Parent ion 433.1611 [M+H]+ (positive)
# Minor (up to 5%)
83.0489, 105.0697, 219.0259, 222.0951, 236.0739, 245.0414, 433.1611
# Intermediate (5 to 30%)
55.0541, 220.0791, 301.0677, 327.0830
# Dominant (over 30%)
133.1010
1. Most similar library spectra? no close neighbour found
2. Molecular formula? C22H28N2O3S2
3. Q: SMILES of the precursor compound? CCc1ccc(C(C)NS(=O)(=O)c2cc3c(s2)CCN(C(=O)C2CCC2)C3)cc1
4. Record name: 5-CYCLOBUTANECARBONYL-N-[1-(4-ETHYLPHENYL)ETHYL]-4H,5H,6H,7H-THIENO[3,2-C]PYRIDINE-2-SULFONAMIDE
5. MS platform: Orbitrap ID-X
6. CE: NCE 30%
